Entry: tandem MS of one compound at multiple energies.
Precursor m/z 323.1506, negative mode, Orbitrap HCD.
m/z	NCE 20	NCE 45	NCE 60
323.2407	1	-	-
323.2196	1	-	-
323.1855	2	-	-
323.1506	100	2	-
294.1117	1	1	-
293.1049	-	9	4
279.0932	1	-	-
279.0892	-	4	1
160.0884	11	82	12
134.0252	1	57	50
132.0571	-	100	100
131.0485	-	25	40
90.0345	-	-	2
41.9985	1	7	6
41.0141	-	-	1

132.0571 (C7H6N3-) becomes the base peak at high energy, while 323.1506 (C18H19N4O2-) holds that role at low energy.
ADDUCT: [M-H]-
FRAGMENTS: 160.0884 C9H10N3-; 134.0252 C7H4NO2-; 132.0571 C7H6N3-; 131.0485 C7H5N3-
FORMULA: C18H20N4O2
SMILES: O=C(Nc1cccc(OCC)c1)c1cc2cnn(CC)c2nc1C
